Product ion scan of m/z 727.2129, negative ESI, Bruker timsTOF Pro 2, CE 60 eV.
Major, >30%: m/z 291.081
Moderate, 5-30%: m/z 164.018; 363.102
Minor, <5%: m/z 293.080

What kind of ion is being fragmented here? [2M-H]-. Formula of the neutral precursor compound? C17H20N2O5S. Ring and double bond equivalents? 9. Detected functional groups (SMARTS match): carboxylic acid, amide, lactam, thioether, benzene ring. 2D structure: O=C(O)CCN(C(=O)c1ccc2c(c1)NC(=O)CS2)C1CCOCC1.
